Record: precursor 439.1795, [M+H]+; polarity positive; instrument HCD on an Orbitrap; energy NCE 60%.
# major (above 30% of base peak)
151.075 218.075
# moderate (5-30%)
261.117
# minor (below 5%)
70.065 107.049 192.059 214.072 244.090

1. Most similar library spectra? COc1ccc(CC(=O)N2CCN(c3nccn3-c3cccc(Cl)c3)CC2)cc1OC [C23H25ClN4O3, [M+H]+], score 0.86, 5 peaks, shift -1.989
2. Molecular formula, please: C23H26N4O3S
3. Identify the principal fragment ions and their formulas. 261.117 C13H17N4S+, 244.090 C13H14N3S+, 218.075 C11H12N3S+, 192.059 C9H10N3S+, 151.075 C9H11O2+, 70.065 C4H8N+
4. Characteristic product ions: 107.049 = hydroxybenzyl
5. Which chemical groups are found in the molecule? amide; methoxy; benzene ring; pyridine; piperazine; thiazole
6. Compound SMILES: COc1ccc(CC(=O)N2CCN(c3ccc(-c4nc(C)cs4)cn3)CC2)cc1OC
7. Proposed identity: 2-(3,4-DIMETHOXYPHENYL)-1-{4-[5-(4-METHYL-1,3-THIAZOL-2-YL)PYRIDIN-2-YL]PIPERAZIN-1-YL}ETHAN-1-ONE
